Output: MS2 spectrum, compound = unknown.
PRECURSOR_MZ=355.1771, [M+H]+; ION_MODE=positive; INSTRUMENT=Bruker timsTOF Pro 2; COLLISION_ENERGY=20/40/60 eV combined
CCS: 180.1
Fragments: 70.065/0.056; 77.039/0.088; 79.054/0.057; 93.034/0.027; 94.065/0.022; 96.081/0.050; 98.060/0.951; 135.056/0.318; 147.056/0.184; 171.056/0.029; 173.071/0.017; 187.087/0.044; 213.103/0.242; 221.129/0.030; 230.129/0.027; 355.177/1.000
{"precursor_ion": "C19H23N4O3+", "diagnostic_ions": "77.039 = phenyl, 70.065 = pyrrolinium (proline/pyrrolidine immonium)", "formula": "C19H22N4O3", "groups": "amide; lactam; aniline nitrogen; benzene ring", "smiles": "CN1C(=O)CCC1C(=O)NC1CC2(C1)CC2Nc1nc2ccccc2o1", "name": "N-{1-[(1,3-benzoxazol-2-yl)amino]spiro[2.3]hexan-5-yl}-1-methyl-5-oxopyrrolidine-2-carboxamide"}
